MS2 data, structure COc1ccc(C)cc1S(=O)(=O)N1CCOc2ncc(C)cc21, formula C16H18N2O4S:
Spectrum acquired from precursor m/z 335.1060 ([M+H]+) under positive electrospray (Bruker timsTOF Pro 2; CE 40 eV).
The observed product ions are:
80.0501, 85 "C5H6N+"; 93.0579, 27 "C6H7N+"; 94.0659, 115 "C6H8N+"; 95.0735, 70 "C6H9N+"; 108.0449, 50 "C6H6NO+"; 109.0528, 624 "C6H7NO+"; 121.0766, 29 "C7H9N2+"; 122.0608, 129 "C7H8NO+"; 123.0684, 999 "C7H9NO+"; 135.0559, 68 "C7H7N2O+"; 149.0715, 449 "C8H9N2O+"; 150.0791, 796 "C8H10N2O+"
